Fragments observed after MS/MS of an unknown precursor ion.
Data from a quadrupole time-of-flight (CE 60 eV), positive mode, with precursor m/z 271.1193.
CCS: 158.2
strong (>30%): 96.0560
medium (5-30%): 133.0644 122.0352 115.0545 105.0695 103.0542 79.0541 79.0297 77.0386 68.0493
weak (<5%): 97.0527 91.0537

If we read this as [M+H]+, the neutral should be 271.1193 - 1.0073 = 270.1120 Da.
Mass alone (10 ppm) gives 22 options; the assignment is C14H14N4O2, error +1.3 ppm, RDBE 10.
With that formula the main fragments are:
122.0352 C5H4N3O+, loss of C9H11NO
105.0695 C8H9+, loss of C6H6N4O2
96.0560 C4H6N3+, loss of C10H9NO2
79.0541 C6H7+, loss of C8H8N4O2
77.0386 C6H5+, loss of C8H10N4O2; phenyl
Interpreted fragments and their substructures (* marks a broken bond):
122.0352 *C(=O)Nc1cccnn1
96.0560 *Nc1cccnn1
79.0541 *c1ccccc1*
77.0386 *c1ccccc1*
Pretty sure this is O=C(Nc1cccnn1)NC1c2ccccc2CC1O - formula checks out as C14H14N4O2.
